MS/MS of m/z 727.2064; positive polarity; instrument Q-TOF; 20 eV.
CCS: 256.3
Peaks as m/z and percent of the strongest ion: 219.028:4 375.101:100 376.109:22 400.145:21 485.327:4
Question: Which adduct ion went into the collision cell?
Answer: [2M+Na]+
Question: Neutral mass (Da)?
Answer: 352.1093
Question: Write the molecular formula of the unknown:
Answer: C16H20N2O5S
